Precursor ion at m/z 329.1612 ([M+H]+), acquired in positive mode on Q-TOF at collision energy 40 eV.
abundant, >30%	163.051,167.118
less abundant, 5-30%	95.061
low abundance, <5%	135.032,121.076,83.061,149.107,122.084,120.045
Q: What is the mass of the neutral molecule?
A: 328.1535
Q: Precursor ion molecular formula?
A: C17H21N4O3+
Q: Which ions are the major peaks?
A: 167.118 C9H15N2O+, 163.051 C8H7N2O2+, 95.061 C5H7N2+
Q: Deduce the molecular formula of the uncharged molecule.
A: C17H20N4O3
Q: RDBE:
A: 10
Q: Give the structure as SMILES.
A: Cn1nccc1C1OCCCC1CNc1ccc2oc(=O)[nH]c2c1
